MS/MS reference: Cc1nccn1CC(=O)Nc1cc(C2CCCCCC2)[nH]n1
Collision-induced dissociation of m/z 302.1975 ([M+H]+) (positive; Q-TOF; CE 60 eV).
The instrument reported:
95.061 100
123.056 53
84.056 24
96.059 23
83.061 19
134.072 16
69.045 10
122.072 10
180.150 7
109.064 6
192.150 5
68.050 5
148.088 2
79.055 2
CCS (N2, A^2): 183.3
